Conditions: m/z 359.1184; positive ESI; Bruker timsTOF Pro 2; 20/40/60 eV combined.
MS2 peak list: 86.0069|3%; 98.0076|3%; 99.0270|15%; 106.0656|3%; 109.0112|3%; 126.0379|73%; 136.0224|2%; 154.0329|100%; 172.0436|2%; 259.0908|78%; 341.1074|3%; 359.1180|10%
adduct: [M+H]+
neutral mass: 358.1100
formula: C17H18N4O3S
smiles: CC(C)c1scnc1C(=O)Nc1ccc(CN2C(=O)CNC2=O)cc1
